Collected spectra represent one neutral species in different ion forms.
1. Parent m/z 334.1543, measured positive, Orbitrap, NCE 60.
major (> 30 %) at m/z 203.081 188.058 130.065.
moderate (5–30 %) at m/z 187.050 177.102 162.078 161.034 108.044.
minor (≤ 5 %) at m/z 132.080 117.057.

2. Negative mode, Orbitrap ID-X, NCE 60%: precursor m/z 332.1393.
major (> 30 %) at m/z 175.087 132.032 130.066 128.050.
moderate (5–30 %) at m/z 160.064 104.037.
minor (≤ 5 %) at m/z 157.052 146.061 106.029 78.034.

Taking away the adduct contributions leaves 333.1470 from 334.1543 as [M+H]+; 333.1466 from 332.1393 as [M-H]-.
formula	C20H19N3O2
fragments	from the [M-H]- precursor, 175.087 C10H11N2O-, 160.064 C9H8N2O-, 132.032 C7H4N2O-, 130.066 C9H8N-, 128.050 C9H6N-
smiles	CC(C)c1nc2cc(NC(=O)Cc3c[nH]c4ccccc34)ccc2o1
